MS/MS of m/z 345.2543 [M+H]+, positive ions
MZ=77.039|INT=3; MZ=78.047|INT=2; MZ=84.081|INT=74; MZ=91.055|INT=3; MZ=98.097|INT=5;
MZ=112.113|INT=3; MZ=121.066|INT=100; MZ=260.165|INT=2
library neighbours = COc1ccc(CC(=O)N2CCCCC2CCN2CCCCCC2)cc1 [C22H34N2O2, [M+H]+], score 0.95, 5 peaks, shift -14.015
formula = C21H32N2O2
fragments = 121.066 C8H9O+, 112.113 C7H14N+, 98.097 C6H12N+, 84.081 C5H10N+, 77.039 C6H5+
smiles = C1(CCN2CCCCC2)CCCCN1C(=O)Cc1ccc(OC)cc1
instrument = Bruker timsTOF Pro 2
collision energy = 60 eV
ccs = 182.8
